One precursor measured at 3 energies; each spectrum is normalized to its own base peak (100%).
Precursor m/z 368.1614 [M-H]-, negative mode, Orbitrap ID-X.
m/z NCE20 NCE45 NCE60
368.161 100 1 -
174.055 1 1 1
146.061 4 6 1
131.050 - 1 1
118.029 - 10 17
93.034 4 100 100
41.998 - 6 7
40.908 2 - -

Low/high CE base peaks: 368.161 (C20H22N3O4-) / 93.034 (C6H5O-).
Formula	C20H23N3O4
Smiles	N#CC1(CCCN2C(=O)NC3(CCOc4ccccc43)C2=O)CCOCC1
